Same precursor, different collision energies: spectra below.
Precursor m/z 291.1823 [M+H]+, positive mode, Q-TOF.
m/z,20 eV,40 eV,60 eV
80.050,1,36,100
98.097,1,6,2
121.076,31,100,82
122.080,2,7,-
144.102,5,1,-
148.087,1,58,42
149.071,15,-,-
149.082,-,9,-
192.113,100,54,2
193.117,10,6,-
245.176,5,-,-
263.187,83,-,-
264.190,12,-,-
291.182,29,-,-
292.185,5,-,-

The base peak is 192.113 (C10H14N3O+) when the collision energy is low and 80.050 (C5H6N+) when it is high.
FORMULA: C15H22N4O2
SMILES: Cc1nc(C)c(C(=O)N2CCNC(=O)C2C(C)C)nc1C
